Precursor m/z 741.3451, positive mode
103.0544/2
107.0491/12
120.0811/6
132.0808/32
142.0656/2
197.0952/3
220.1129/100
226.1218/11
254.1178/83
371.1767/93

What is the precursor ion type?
[2M+H]+
Formula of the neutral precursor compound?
C24H22N2O2
Give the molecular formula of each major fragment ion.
371.1767 C24H23N2O2+, 254.1178 C16H16NO2+, 226.1218 C15H16NO+, 220.1129 C16H14N+, 132.0808 C9H10N+, 120.0811 C8H10N+, 107.0491 C7H7O+
Elucidated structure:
O=C(COc1ccccc1)NCC(c1ccccc1)c1c[nH]c2ccccc12
Annotated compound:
N-[2-(1H-indol-3-yl)-2-phenylethyl]-2-phenoxyacetamide
Instrument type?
Bruker timsTOF Pro 2
CE:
20/40/60 eV combined
Collision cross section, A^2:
276.9
